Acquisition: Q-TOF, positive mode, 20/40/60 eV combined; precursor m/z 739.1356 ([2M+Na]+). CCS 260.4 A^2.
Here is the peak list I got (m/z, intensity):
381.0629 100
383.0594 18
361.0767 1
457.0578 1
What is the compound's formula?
C18H15ClN2O4
Degree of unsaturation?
12
